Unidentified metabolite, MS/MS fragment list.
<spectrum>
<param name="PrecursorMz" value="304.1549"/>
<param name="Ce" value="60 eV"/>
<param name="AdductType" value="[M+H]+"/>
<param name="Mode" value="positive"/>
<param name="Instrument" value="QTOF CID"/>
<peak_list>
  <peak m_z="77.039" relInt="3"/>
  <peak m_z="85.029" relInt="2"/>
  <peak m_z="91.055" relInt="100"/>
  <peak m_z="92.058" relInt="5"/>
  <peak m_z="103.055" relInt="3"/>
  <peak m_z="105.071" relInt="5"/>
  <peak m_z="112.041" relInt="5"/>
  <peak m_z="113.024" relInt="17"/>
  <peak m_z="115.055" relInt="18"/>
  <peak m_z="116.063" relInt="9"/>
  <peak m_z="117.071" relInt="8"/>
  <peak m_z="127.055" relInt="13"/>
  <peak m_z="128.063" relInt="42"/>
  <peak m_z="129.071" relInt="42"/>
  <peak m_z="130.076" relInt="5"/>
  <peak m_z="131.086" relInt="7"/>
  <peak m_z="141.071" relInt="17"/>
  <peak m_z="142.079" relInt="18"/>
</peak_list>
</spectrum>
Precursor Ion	C17H22NO4+
Fragments	129.071 C10H9+, 128.063 C10H8+, 91.055 C7H7+
Formula	C17H21NO4
Smiles	O=C(O)C1CC1C(=O)NCC1(c2ccccc2)CCOCC1
